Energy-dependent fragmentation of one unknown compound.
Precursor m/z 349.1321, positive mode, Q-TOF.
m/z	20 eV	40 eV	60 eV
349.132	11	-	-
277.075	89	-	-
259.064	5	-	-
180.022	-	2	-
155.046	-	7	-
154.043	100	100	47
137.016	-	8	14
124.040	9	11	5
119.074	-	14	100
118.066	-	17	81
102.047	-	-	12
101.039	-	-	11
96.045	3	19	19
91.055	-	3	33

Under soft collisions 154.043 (C8H9ClN+) leads; under hard collisions 119.074 (C8H9N+) leads.
{"adduct": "[M+H]+", "fragments": "277.075 C14H14ClN2O2+, 154.043 C8H9ClN+, 137.016 C8H6Cl+, 124.040 C6H6NO2+, 119.074 C8H9N+, 118.066 C8H8N+, 102.047 C8H6+, 101.039 C8H5+", "formula": "C18H21ClN2O3", "smiles": "O=C(Cc1cc(C)on1)N1CC(c2ccccc2Cl)OCC1(C)C"}
